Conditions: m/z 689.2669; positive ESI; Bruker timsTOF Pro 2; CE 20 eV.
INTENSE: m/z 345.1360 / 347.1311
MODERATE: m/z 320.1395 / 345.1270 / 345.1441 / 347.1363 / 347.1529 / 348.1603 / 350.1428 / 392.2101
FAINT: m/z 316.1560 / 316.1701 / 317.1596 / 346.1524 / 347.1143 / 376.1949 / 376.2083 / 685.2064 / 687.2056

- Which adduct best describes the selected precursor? [2M+H]+
- What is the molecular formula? C19H21ClN2O2
- Which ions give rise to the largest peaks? 345.1360 C19H22ClN2O2+
